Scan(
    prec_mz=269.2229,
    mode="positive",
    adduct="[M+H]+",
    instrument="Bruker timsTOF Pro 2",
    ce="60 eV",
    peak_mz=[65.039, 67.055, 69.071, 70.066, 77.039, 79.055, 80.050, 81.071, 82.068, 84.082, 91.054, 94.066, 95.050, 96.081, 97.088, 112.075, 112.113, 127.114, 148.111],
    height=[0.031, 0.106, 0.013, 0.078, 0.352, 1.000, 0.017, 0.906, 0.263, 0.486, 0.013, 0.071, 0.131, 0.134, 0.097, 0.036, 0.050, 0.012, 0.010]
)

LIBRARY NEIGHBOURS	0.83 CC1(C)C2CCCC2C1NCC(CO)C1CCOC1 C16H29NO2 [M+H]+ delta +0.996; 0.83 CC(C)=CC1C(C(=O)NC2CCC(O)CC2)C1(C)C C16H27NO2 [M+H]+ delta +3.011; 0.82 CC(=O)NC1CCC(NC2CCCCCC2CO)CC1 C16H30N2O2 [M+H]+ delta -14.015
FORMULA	C15H28N2O2
FRAGMENTS	84.082 C5H10N+, 81.071 C6H9+, 79.055 C6H7+
SMILES	CCOC1CC(N(C)C(=O)C2CCCC2N)C1(C)C
